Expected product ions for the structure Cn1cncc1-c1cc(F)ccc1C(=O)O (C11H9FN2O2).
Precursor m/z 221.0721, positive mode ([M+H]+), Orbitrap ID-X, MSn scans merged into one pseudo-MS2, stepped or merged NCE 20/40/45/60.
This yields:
large (> 30 %): 107.029 [C7H4F+]; 221.072 [C11H10FN2O2+] | medium (5–30 %): 121.045; 134.040; 148.056; 162.035; 203.062 [C11H8FN2O+] | small (≤ 5 %): 57.013; 148.020; 149.040; 160.043 [C9H5FN2+]; 176.051
